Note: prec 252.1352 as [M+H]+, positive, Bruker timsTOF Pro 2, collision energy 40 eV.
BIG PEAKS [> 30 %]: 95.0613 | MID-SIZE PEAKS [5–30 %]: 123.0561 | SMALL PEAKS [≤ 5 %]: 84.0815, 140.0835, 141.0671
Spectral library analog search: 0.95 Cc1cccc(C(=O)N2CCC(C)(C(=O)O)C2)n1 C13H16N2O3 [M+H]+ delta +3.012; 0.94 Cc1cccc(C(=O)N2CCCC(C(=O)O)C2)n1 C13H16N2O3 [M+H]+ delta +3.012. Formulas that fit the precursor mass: C10H22NO4P (-2.9 ppm), C11H22ClNO3 (-3.6 ppm), C12H17N3O3 (+3.7 ppm), C7H18ClN7O (+7.1 ppm), C9H21N3O3S (-9.7 ppm); 9 CHNOPSFCl formulas within 10 ppm. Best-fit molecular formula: C12H17N3O3. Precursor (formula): C12H18N3O3+. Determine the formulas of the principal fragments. 123.0561 C6H7N2O+; 95.0613 C5H7N2+; 84.0815 C5H10N+. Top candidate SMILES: C(C(=O)NC(CC1CC1)C(=O)O)c1cnn(C)c1.
